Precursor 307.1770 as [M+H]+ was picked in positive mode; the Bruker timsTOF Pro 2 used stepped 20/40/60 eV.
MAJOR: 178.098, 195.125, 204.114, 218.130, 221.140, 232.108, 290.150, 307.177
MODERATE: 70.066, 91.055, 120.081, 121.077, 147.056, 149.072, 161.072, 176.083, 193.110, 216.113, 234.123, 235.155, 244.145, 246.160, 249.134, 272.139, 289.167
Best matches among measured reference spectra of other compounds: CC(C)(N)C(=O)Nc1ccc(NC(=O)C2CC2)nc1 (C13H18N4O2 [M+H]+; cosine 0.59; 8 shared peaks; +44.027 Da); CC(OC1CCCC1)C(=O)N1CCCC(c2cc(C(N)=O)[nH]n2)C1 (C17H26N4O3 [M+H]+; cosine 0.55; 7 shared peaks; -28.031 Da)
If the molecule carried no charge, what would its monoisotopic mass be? 306.1692
Give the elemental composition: C15H22N4O3
Ion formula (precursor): C15H23N4O3+
Which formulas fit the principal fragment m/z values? 290.150 C15H20N3O3+; 232.108 C12H14N3O2+; 178.098 C9H12N3O+
What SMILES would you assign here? C=CCOC(C)C(=O)N1CCCC(c2cc(C(N)=O)[nH]n2)C1
